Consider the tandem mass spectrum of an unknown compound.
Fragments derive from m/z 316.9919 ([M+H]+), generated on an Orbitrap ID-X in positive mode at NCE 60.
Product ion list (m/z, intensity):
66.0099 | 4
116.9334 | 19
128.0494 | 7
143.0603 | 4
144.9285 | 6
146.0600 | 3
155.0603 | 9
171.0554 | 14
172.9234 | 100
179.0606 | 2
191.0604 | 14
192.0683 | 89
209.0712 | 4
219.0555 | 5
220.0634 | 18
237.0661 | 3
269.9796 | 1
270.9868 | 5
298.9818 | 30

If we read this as [M+H]+, the neutral should be 316.9919 - 1.0073 = 315.9846 Da.
Allowing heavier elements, C14H9BrN2O2 fits at -0.4 ppm (RDBE 11).
Key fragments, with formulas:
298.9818 C14H8BrN2O+, loss of water (H2O)
220.0634 C14H8N2O+, loss of BrH2O
192.0683 C13H8N2+, loss of CH2BrO2
172.9234 C5H2BrO2+, loss of C9H8N2
116.9334 C3H2Br+, loss of C11H8N2O2
So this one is 5-bromo-N-(quinolin-8-yl)furan-2-carboxamide, C14H9BrN2O2, with SMILES O=C(Nc1cccc2cccnc12)c1ccc(Br)o1.
